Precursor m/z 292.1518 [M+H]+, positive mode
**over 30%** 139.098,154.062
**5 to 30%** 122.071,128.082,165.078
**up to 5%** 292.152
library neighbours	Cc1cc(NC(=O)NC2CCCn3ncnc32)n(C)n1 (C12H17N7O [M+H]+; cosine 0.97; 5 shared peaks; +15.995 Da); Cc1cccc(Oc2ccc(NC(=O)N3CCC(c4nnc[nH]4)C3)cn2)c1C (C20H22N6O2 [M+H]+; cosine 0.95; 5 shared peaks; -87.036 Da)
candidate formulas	C12H17N7O2 (+0.5 ppm), C9H21ClF3N5 (+2.6 ppm), C11H21F4NO3 (-4.2 ppm), C14H23F2NOS (-8.0 ppm), C10H16F3N7 (+8.9 ppm); 21 CHNOPSFCl formulas within 10 ppm
formula	C12H17N7O2
precursor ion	C12H18N7O2+
smiles	n1cnn2c1C(NC(=O)Nc1cc(OC)nn1C)CCC2
instrument	Bruker timsTOF Pro 2
collision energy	20 eV
ccs	166.8
